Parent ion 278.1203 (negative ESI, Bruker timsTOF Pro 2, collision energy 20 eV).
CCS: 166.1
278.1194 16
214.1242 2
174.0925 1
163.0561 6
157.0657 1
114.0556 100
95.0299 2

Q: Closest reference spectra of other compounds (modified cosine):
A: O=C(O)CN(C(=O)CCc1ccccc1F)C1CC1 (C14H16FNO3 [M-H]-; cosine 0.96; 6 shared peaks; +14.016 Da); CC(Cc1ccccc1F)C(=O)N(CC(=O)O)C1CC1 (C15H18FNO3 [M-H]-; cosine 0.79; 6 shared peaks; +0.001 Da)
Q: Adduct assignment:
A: [M-H]-
Q: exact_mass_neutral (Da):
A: 279.1271
Q: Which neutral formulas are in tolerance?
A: C8H18FN7OS (-0.6 ppm), C15H18FNO3 (+1.8 ppm), C18H17NO2 (+5.9 ppm), C13H15F2N5 (-7.1 ppm), C8H21N7S2 (-8.6 ppm); 17 CHNOPSFCl formulas within 10 ppm
Q: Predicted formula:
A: C15H18FNO3
Q: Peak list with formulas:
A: 163.0561 C10H8FO-; 114.0556 C5H8NO2-
Q: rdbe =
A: 7
Q: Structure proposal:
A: CC(CC(=O)N(CC(=O)O)C1CC1)c1ccccc1F
Q: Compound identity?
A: 2-[N-cyclopropyl-3-(2-fluorophenyl)butanamido]acetic acid
